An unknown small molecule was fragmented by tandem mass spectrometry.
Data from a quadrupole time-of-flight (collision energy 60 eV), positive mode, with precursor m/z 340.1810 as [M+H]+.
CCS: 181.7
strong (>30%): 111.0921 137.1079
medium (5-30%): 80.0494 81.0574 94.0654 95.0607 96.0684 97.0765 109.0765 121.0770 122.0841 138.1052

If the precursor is [M+H]+, then M = 340.1810 - 1.0073 = 339.1737 Da.
Mass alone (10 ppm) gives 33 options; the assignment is C15H25N5O2S, error +2.4 ppm, RDBE 6.
Proposed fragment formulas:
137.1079 C8H13N2+, loss of C7H13N3O2S
122.0841 C7H10N2+, loss of C8H16N3O2S
121.0770 C7H9N2+, loss of C8H17N3O2S
111.0921 C6H11N2+, loss of C9H15N3O2S
109.0765 C6H9N2+, loss of C9H17N3O2S
97.0765 C5H9N2+, loss of C10H17N3O2S
96.0684 C5H8N2+, loss of C10H18N3O2S
95.0607 C5H7N2+, loss of C10H19N3O2S
80.0494 C5H6N+, loss of C10H20N4O2S
Observed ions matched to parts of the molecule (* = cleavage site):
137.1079 *C(C)c1c(C)nn(C)c1C
122.0841 *c1c(C)nn(CC)c1C
121.0770 *c1c(C)nn(CC)c1C
111.0921 *c1c(C)nn(C)c1C
Assigned: 1-ethyl-3,5-dimethyl-N-[1-(1,3,5-trimethyl-1H-pyrazol-4-yl)ethyl]-1H-pyrazole-4-sulfonamide / C15H25N5O2S / CCn1nc(C)c(S(=O)(=O)NC(C)c2c(C)nn(C)c2C)c1C
